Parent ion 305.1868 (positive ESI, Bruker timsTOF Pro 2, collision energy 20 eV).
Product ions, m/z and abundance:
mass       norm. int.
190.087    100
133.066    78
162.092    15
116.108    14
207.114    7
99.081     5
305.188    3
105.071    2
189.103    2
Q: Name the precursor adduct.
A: [M+H]+
Q: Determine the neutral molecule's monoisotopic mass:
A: 304.1787
Q: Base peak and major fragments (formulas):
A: 190.087 C11H12NO2+, 162.092 C10H12NO+, 133.066 C9H9O+
Q: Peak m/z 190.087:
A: C11H12NO2+
Q: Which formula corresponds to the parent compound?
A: C17H24N2O3
Q: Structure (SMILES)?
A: Cc1cc(C)cc(C(=O)NCC(=O)NC2(C)CCOCC2)c1
